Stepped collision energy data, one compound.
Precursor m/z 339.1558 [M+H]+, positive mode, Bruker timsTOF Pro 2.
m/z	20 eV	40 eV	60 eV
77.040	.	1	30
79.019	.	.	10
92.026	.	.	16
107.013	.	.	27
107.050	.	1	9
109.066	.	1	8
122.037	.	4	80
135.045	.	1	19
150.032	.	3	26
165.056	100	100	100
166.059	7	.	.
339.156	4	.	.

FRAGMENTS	165.056 C9H9O3+, 135.045 C8H7O2+, 122.037 C7H6O2+, 92.026 C6H4O+, 77.040 C6H5+
FORMULA	C16H22N2O6
SMILES	COc1ccc(C(=O)N2CC(O)C(N(C)CC(=O)O)C2)c(OC)c1
NAME	2-{[(4R)-1-(2,4-dimethoxybenzoyl)-4-hydroxypyrrolidin-3-yl](methyl)amino}acetic acid
